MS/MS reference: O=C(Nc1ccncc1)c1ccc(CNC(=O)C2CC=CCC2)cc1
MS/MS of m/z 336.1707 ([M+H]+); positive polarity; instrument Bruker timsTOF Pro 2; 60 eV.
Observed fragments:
- large (30-100%): 81.071 79.055
- medium (5-30%): 134.061 132.045 116.050 106.066 105.034 104.050 96.045 89.039 77.039
- small (0-5%): 242.119 188.071 133.052 107.050 105.058 95.061 91.055
